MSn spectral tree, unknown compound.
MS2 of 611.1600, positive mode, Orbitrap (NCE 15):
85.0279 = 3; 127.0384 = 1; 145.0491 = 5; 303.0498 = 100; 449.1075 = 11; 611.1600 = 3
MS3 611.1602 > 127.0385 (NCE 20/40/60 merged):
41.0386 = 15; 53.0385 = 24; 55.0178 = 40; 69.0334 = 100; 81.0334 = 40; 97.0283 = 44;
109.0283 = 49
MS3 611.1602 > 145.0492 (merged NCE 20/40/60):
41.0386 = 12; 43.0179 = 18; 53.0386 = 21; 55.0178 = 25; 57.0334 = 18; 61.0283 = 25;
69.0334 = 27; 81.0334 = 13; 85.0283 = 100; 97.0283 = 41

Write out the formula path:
C27H31O16+ -(C21H24O13)-> C6H7O3+
C27H31O16+ -(C21H22O12)-> C6H9O4+
ADDUCT: [M+H]+
FORMULA: C27H30O16
NAME: Rhodiosin
SMILES: CC1OC(Oc2cc(O)c3c(=O)c(O)c(-c4ccc(O)cc4)oc3c2O)C(O)C(OC2OC(CO)C(O)C(O)C2O)C1O
MAIN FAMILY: Crassulaceae
